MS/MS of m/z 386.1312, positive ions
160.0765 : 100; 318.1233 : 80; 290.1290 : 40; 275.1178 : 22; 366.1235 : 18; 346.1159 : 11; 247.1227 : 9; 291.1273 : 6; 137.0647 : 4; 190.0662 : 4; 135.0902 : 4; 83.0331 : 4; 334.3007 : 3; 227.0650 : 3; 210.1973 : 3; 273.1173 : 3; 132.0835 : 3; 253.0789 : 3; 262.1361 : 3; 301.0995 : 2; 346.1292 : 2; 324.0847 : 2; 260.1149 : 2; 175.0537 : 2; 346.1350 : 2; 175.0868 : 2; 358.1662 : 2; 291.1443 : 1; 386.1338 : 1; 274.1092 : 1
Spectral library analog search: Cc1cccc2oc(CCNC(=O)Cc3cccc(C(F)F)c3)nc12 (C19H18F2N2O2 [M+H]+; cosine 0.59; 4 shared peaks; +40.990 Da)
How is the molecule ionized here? [M+H]+
Possible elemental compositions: C20H17F2N3O3 (+0.3 ppm), C24H20NO2P (+2.0 ppm), C12H21F2N5O5S (+2.0 ppm), C17H24ClF4NS (-3.9 ppm), C11H24Cl2F3N5O2 (-5.2 ppm); 121 CHNOPSFCl formulas within 10 ppm
From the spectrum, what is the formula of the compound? C20H17F2N3O3
Please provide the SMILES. C(=O)(NC(C)c1ccc2c(c1)CC(=O)N2)c1cc2c(OC(F)F)cccc2[nH]1
MS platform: Bruker timsTOF Pro 2
CE: 20 eV
CCS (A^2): 285.5
